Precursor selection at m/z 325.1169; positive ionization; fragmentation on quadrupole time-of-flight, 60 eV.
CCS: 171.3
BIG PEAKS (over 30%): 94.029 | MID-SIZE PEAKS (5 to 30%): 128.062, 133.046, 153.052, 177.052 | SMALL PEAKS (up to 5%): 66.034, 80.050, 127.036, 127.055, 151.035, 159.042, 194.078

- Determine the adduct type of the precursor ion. [M+H]+
- Based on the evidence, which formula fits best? C16H15F3N2O2
- Identify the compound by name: 1-(1H-pyrrole-2-carbonyl)-5-[4-(trifluoromethyl)phenyl]pyrrolidin-3-ol
- Assigned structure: O=C(c1ccc[nH]1)N1CC(O)CC1c1ccc(C(F)(F)F)cc1
